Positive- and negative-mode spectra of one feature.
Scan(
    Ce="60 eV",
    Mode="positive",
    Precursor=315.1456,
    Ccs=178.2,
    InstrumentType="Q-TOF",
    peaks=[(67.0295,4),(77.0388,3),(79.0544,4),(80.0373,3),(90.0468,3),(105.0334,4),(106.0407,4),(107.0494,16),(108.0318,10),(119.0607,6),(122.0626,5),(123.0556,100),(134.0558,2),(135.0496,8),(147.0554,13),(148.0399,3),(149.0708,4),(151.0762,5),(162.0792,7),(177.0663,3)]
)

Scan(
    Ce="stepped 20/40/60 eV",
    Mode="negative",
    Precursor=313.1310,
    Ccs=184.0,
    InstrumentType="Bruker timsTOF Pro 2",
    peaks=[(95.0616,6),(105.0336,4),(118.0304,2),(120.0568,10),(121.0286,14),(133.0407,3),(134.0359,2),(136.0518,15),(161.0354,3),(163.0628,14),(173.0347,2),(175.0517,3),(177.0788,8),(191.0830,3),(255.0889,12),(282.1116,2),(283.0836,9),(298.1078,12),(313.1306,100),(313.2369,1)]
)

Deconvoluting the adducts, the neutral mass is 314.1383 from 315.1456 as [M+H]+; 314.1383 from 313.1310 as [M-H]-.
Question: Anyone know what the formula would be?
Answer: C16H18N4O3
Question: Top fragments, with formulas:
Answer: from the [M-H]- precursor, 298.1078 C15H14N4O3-, 283.0836 C14H11N4O3-, 255.0889 C13H11N4O2-, 163.0628 C7H7N4O-, 121.0286 C7H5O2-
Question: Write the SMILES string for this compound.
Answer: CCc1cc(-c2nc(Cc3ccc(OC)c(OC)c3)no2)n[nH]1
